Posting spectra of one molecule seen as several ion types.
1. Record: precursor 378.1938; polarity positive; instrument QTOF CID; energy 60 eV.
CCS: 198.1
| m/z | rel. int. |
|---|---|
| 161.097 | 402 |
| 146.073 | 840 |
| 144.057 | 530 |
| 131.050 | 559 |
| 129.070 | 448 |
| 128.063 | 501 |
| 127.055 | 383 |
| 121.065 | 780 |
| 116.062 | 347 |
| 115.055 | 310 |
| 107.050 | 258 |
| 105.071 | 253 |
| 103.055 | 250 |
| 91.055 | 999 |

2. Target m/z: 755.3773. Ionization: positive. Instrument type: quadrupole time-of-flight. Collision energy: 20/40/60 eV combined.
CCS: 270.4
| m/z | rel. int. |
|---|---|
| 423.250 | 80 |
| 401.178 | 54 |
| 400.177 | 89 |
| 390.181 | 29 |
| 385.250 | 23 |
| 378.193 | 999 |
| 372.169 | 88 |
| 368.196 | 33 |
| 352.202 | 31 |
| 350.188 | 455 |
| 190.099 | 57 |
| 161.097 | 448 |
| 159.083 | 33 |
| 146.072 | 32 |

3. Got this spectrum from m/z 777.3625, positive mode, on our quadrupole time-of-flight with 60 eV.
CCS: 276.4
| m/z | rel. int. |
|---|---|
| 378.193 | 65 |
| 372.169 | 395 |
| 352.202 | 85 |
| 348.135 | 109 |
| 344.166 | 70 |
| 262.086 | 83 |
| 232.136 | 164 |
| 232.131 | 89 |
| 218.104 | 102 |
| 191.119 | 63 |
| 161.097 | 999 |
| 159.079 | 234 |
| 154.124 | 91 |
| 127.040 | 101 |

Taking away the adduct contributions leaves 377.1865 from 378.1938 as [M+H]+, 377.1850 from 755.3773 as [2M+H]+, 377.1866 from 777.3625 as [2M+Na]+.
{"formula": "C21H23N5O2", "fragments": "from the [2M+Na]+ precursor, 218.104 C10H12N5O+; 161.097 C11H13O+; 159.079 C9H12NaO+", "smiles": "COc1cccc(C2CC(N(C)C(=O)Cn3nnc(-c4ccccc4)n3)C2)c1"}
